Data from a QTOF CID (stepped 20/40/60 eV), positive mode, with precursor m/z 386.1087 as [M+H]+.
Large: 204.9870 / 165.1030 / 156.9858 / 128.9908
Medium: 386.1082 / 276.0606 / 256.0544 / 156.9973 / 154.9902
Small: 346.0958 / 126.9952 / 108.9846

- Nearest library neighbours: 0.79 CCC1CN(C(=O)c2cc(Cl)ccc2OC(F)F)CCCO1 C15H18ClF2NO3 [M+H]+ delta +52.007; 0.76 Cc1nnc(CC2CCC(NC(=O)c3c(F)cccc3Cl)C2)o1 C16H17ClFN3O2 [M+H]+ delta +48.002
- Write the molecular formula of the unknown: C17H18ClF2N3O3
- Main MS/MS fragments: 276.0606 C12H13ClF2NO2+; 204.9870 C8H4ClF2O2+
- how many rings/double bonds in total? 9
- Translate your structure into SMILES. CC(C)C(NC(=O)c1cc(Cl)ccc1OC(F)F)c1nc(C2CC2)no1
